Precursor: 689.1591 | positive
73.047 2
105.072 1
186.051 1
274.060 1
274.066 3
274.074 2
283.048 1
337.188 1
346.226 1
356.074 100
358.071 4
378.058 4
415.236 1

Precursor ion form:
[2M+Na]+
Monoisotopic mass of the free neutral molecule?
333.0846
From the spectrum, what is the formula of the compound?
C14H17F2NO4S
Chemical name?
2-[1-(2,4-difluoro-5-methylbenzenesulfonyl)piperidin-2-yl]acetic acid
2D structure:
Cc1cc(S(=O)(=O)N2CCCCC2CC(=O)O)c(F)cc1F
Instrument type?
Bruker timsTOF Pro 2
Energy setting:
60 eV
CCS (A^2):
247.6
